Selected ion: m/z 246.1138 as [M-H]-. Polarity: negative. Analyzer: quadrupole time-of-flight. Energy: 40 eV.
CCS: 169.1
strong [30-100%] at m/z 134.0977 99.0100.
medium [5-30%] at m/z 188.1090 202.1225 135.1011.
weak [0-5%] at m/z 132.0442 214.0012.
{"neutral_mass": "247.1208", "formula": "C14H17NO3", "rdbe": "7", "name": "5-oxo-1-[4-(propan-2-yl)phenyl]pyrrolidine-3-carboxylic acid", "smiles": "CC(C)c1ccc(N2CC(C(=O)O)CC2=O)cc1"}
